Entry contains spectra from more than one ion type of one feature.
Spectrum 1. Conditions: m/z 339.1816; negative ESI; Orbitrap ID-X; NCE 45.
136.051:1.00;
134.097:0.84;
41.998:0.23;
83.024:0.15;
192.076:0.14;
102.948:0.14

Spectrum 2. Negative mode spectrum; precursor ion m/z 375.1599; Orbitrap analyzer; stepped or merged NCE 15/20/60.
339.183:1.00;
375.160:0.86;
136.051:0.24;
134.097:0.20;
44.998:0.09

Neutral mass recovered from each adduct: 340.1889 from 339.1816 as [M-H]-; 340.1905 from 375.1599 as [M+Cl]-.
{"formula": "C19H24N4O2", "fragments": "from the [M+Cl]- precursor, 339.183 C19H23N4O2-; 136.051 C6H6N3O-", "smiles": "CC(C)c1cccc(NC(=O)C2CCCN(c3cn[nH]c(=O)c3)C2)c1", "name": "1-(6-OXO-1,6-DIHYDROPYRIDAZIN-4-YL)-N-[3-(PROPAN-2-YL)PHENYL]PIPERIDINE-3-CARBOXAMIDE"}
